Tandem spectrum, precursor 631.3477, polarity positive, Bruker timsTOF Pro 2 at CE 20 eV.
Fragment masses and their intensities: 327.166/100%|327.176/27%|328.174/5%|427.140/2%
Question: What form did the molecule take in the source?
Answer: [2M+Na]+
Question: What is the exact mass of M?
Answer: 304.1787
Question: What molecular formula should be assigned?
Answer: C17H24N2O3
